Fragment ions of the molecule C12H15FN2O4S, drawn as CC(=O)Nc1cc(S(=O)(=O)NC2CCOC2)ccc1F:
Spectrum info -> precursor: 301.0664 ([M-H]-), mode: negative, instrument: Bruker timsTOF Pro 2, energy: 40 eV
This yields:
102.0329, 0.19
131.0357, 0.63
131.0393, 0.50
132.0437, 0.51
132.0473, 0.38
196.0082, 1.00
281.0596, 0.55
Collision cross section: 181.1
